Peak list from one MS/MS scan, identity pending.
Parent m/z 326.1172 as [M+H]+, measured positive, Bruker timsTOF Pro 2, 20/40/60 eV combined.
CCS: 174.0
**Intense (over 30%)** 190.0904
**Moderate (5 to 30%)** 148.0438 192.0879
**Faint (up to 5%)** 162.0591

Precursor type [M+H]+; M(neutral) = 326.1172 - 1.0073 = 325.1099 Da.
formula_candidates=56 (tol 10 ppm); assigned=C14H19N3O4S; error=+0.9 ppm; rdbe=7
Fragment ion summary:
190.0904 C8H16NO2S+, loss of C6H4N2O2
162.0591 C6H12NO2S+, loss of C8H8N2O2
148.0438 C5H10NO2S+, loss of C9H10N2O2
Confirmed: C1(N(CCC)Cc2nc(-c3ccoc3)no2)CCS(=O)(=O)C1 (C14H19N3O4S).
